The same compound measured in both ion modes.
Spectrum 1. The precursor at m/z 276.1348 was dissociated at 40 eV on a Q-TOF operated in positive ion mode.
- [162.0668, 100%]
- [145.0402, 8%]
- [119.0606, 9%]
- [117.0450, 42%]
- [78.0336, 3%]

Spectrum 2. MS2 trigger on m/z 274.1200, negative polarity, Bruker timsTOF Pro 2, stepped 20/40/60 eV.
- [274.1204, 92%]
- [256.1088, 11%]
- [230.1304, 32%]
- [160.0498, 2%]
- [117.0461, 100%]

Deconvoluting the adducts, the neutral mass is 275.1275 from 276.1348 as [M+H]+, 275.1273 from 274.1200 as [M-H]-.
{"formula": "C14H17N3O3", "fragments": "from the [M-H]- precursor, 256.1088 C14H14N3O2-, 230.1304 C13H16N3O-, 117.0461 C7H5N2-", "smiles": "CC(C)(CCC(=O)O)NC(=O)c1ccc2nccn2c1"}
